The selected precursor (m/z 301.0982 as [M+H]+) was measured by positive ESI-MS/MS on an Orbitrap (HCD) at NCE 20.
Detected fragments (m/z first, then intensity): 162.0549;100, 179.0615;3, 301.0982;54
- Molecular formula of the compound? C16H13FN2O3
- Major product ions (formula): 179.0615 C9H8FN2O+; 162.0549 C9H8NO2+
- Functional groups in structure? amide; benzene ring; aryl fluoride
- Annotated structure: CC(=NNC(=O)c1cccc(F)c1)c1ccc2c(c1)OCO2
